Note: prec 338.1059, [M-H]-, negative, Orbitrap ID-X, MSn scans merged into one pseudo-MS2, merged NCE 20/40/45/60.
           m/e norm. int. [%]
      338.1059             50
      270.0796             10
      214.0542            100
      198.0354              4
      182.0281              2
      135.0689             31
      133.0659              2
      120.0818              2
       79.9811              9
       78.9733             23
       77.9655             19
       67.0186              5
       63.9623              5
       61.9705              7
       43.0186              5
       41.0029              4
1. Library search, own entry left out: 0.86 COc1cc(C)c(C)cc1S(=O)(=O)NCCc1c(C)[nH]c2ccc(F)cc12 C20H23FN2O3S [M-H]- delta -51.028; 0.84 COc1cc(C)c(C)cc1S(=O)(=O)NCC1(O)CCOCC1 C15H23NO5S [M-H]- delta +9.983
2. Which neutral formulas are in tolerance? C17H22FNOS2 (+1.5 ppm), C16H21NO5S (-2.6 ppm), C8H20ClF2N5O5 (+3.2 ppm), C20H13N5O (+3.4 ppm); 32 CHNOPSFCl formulas within 5 ppm
3. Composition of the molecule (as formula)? C16H21NO5S
4. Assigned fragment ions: 214.0542 C9H12NO3S-, 78.9733 HNO2S-, 77.9655 NO2S-
5. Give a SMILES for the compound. COc1cc(C)c(C)cc1S(=O)(=O)NCCC(O)c1ccco1
